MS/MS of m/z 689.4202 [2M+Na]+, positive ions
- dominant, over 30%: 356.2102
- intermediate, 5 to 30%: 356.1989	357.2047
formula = C17H27N5O2
instrument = Bruker timsTOF Pro 2
collision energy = 40 eV
ccs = 275.4
